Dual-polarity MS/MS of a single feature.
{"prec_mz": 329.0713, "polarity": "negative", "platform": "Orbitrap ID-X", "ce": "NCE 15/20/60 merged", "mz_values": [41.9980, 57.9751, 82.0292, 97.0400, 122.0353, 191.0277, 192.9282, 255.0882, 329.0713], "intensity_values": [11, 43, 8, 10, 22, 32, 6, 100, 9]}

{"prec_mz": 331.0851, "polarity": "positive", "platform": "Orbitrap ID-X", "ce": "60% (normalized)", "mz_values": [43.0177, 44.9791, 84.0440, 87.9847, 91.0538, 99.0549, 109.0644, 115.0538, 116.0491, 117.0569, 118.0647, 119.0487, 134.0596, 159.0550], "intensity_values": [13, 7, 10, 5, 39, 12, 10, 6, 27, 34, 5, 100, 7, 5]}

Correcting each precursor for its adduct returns 330.0786 from 329.0713 as [M-H]-, 330.0778 from 331.0851 as [M+H]+.
Composition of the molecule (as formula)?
C15H14N4O3S
Which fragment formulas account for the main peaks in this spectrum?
from the [M+H]+ precursor, 99.0549 C4H7N2O+; 91.0538 C7H7+; 84.0440 C4H6NO+; 44.9791 CHS+; 43.0177 C2H3O+
2D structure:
Cc1cc(NC(=O)CSc2nnc(-c3ccccc3C)o2)no1
